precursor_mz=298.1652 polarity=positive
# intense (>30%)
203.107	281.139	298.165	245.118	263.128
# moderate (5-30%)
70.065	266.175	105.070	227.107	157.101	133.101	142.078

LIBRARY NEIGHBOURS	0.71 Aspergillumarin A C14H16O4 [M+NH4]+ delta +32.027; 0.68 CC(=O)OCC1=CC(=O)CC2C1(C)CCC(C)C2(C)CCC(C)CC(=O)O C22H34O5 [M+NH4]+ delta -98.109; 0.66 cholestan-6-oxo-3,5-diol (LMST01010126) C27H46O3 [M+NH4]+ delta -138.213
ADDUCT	[M+NH4]+
CANDIDATE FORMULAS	C15H20O5 (+1.1 ppm), C8H20N6O3S (-1.4 ppm), C13H22F2O2S (+1.8 ppm), C8H17F5N4O (-3.1 ppm), C8H18ClFN8 (-4.7 ppm); 12 CHNOPSFCl formulas within 5 ppm
FORMULA	C15H20O5
PRECURSOR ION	C15H24NO5+
CLASS	Terpene lactones
SMILES	C=C1C(=O)OC2C1CCC(C)C1(CCC(=O)O1)C2(C)O
MAIN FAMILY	Asteraceae
INSTRUMENT	Orbitrap ID-X
COLLISION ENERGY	NCE 15/20/60 merged
